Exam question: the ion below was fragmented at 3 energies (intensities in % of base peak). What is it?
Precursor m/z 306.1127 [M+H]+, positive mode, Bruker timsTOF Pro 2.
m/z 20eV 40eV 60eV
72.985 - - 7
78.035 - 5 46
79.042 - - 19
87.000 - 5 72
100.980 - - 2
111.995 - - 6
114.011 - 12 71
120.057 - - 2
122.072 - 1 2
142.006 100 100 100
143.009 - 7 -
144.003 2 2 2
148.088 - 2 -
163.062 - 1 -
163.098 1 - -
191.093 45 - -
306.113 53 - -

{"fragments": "191.093 C9H11N4O+; 142.006 C6H5ClNO+; 114.011 C5H5ClN+; 79.042 C5H5N+; 78.035 C5H4N+", "formula": "C14H16ClN5O", "smiles": "c1ccc(N2CCN(C(=O)c3cc(Cl)cn3C)CC2)nn1"}
